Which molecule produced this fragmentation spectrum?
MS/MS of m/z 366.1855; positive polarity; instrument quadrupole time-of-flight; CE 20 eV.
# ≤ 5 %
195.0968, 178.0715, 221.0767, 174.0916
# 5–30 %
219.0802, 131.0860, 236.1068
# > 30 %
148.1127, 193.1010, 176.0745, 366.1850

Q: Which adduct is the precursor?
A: [M+H]+
Q: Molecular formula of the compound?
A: C18H27N3O3S
Q: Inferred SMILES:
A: c1ccc(C2(CNC(=O)NCC3CCN(S(C)(=O)=O)CC3)CC2)cc1
Q: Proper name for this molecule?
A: 1-[(1-methanesulfonylpiperidin-4-yl)methyl]-3-[(1-phenylcyclopropyl)methyl]urea
